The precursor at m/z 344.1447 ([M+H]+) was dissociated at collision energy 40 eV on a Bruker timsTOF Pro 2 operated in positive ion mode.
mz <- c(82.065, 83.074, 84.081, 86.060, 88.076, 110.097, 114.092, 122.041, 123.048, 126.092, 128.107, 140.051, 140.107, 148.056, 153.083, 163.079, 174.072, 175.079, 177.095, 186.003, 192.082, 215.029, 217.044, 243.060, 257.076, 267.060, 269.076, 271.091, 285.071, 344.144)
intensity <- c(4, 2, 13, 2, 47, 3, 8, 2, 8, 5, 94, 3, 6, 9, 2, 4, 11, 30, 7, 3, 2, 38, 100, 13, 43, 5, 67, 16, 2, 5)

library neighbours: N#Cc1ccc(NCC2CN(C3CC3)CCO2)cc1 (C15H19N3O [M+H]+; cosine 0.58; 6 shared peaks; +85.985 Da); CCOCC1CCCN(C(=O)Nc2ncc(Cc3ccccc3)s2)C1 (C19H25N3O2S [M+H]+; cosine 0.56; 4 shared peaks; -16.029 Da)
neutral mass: 343.1366
candidate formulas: C15H20ClF2N5 (-0.3 ppm), C23H18FNO (+0.5 ppm), C15H22FN3O3S (+2.4 ppm), C10H23ClFN7OS (+4.9 ppm), C15H17N7O3 (-5.4 ppm); 58 CHNOPSFCl formulas within 10 ppm
formula: C15H22FN3O3S
fragments: 269.076 C12H14FN2O2S+, 257.076 C11H14FN2O2S+, 217.044 C8H10FN2O2S+, 128.107 C7H14NO+, 88.076 C4H10NO+
diagnostic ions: 84.081 = tetrahydropyridinium (piperidine type)
rdbe: 6
groups: tertiary amine, aniline nitrogen, sulfonamide, benzene ring, piperidine, morpholine, aryl fluoride
smiles: S(=O)(=O)(NC)c1ccc(N2CCC3OCCN(C)C3C2)c(F)c1
